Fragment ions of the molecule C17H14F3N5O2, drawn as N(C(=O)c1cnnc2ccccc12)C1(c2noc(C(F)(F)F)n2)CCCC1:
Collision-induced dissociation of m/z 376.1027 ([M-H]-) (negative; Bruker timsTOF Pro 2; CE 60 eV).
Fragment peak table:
136.9968 | 100
101.0398 | 45
129.0459 | 43
68.9960 | 38
86.9999 | 21
197.0471 | 19
226.0153 | 4
190.0159 | 3
